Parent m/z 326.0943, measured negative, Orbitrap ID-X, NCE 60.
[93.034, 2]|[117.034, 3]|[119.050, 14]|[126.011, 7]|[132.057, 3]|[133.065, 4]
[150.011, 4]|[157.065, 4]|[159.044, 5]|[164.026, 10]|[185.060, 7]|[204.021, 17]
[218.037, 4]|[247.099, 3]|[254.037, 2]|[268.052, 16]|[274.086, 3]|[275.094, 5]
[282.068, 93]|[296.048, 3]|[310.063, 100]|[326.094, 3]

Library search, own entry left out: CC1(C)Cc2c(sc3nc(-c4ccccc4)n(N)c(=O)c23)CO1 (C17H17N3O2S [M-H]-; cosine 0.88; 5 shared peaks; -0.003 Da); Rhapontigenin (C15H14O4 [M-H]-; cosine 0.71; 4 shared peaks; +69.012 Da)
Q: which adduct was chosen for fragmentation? [M-H]-
Formulas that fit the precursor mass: C9H15F6N3O3 (-0.6 ppm), C9H18FN5O5S (+0.9 ppm), C12H23ClFN3S2 (+3.0 ppm), C19H18ClNO2 (-3.1 ppm), C14H15F2N3O4 (-4.5 ppm); 31 CHNOPSFCl formulas within 5 ppm
Elemental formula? C19H18ClNO2
Predicted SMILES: COc1ccc(C2CC(=O)C=C(Nc3ccc(Cl)cc3)C2)cc1
Assigned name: 3-(4-chloroanilino)-5-(4-methoxyphenyl)-2-cyclohexen-1-one
